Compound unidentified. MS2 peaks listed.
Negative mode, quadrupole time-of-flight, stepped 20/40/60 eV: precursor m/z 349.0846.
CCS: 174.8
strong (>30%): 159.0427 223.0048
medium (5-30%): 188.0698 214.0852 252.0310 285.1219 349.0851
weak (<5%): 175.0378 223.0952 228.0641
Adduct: [M-H]-. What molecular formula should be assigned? C14H17F3N2O3S. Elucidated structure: Cc1ccc(S(=O)(=O)N(C)CC(=O)NC2CC2)cc1C(F)(F)F. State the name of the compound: N-cyclopropyl-2-[N-methyl-4-methyl-3-(trifluoromethyl)benzenesulfonamido]acetamide.
